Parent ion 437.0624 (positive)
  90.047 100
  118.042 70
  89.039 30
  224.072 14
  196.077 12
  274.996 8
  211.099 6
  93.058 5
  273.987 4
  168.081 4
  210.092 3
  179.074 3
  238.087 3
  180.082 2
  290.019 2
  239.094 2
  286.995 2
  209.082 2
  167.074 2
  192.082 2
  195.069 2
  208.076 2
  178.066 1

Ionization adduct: [M+H]+. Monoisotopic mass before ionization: 436.0535. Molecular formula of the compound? C21H17BrN4O2. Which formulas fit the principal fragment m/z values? 273.987 C13H9BrNO+, 224.072 C14H10NO2+, 210.092 C14H12NO+, 196.077 C13H10NO+, 118.042 C6H4N3+, 93.058 C6H7N+, 90.047 C7H6+, 89.039 C7H5+. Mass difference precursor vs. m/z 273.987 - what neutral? C8H9N3O. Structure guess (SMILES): COc1ccc(Br)cc1NC(=O)c1ccc(Cn2nnc3ccccc32)cc1. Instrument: Bruker timsTOF Pro 2. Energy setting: 60 eV. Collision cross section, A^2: 208.3.
